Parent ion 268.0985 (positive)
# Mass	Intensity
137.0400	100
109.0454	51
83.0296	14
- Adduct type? [M+H]+
- Suggest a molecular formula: C13H14FNO4
- Which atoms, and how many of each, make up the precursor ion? C13H15FNO4+
- Which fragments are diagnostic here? 109.0454 = fluorobenzyl
- Which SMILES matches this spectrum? O1CCN(C(=O)c2ccc(F)c(C)c2)C(C(=O)O)C1
- Instrument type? Bruker timsTOF Pro 2
- Energy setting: 20/40/60 eV combined
- CCS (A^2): 157.6
